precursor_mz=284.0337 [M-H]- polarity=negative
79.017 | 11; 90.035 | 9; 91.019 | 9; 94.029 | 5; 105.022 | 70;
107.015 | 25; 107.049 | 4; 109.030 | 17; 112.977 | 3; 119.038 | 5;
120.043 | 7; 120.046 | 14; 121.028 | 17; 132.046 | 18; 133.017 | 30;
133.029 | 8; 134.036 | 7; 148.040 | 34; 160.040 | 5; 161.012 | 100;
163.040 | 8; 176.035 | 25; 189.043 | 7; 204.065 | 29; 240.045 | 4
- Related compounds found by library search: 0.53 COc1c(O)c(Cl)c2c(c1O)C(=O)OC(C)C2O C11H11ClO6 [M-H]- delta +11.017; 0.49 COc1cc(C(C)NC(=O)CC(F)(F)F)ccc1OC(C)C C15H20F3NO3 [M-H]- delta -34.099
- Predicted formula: C12H12ClNO5
- Identify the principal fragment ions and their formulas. 204.065 C11H10NO3-, 176.035 C9H6NO3-, 161.012 C8H3NO3-, 148.040 C8H6NO2-, 133.017 C7H3NO2-
- Predicted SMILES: CC(NC(=O)c1cc(Cl)c2c(c1)OCCO2)C(=O)O
- Instrument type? Bruker timsTOF Pro 2
- Which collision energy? 40 eV
